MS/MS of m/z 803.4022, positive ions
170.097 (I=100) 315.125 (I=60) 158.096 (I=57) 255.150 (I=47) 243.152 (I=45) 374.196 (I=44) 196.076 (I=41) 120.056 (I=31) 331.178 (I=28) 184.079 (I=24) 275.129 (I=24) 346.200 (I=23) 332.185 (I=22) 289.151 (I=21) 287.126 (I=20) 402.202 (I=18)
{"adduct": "[2M+H]+", "formula": "C22H23N7O", "precursor_ion": "C44H47N14O2+", "fragments": "402.202 C22H24N7O+; 275.129 C17H15N4+; 120.056 C6H6N3+", "smiles": "c1(-n2nnc(C(=O)NCCC)c2C)cccc2c1CCN(c1ncccc1C#N)C2", "instrument": "Bruker timsTOF Pro 2", "collision_energy": "60 eV", "ccs": "285.4"}
